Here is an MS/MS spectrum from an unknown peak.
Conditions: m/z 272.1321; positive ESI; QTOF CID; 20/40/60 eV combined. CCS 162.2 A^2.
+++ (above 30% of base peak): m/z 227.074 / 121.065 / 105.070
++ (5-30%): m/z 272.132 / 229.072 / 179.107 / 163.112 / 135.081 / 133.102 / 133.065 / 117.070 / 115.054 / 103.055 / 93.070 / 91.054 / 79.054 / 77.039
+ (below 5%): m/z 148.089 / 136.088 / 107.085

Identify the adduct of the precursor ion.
[M+H]+
Monoisotopic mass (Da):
271.1242
Precursor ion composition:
C13H22NO3S+
Which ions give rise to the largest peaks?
227.074 C11H15O3S+, 121.065 C8H9O+, 105.070 C8H9+, 91.054 C7H7+, 77.039 C6H5+
What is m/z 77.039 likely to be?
C6H5+
Determine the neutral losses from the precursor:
C2H7N (dimethylamine or ethylamine) to 227.074
Key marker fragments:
91.054 = benzyl/tropylium; 77.039 = phenyl
Formula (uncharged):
C13H21NO3S
In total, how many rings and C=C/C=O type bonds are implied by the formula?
4
Annotated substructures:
methoxy, sulfonamide, benzene ring
Putative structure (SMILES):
COc1cc(C)c(C(C)C)cc1S(=O)(=O)N(C)C
